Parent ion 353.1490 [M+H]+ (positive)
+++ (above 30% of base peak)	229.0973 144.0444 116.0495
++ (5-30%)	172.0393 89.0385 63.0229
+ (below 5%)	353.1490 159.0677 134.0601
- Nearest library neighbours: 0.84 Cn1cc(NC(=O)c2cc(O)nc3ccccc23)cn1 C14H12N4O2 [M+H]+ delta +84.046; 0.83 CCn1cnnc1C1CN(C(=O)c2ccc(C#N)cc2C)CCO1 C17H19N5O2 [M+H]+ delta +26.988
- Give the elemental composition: C20H20N2O4
- Annotated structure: COc1ccccc1OCCN(C)C(=O)c1cc(=O)[nH]c2ccccc12
- Which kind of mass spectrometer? Orbitrap ID-X, MSn scans merged into one pseudo-MS2
- Energy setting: NCE 20/30/40/60 merged
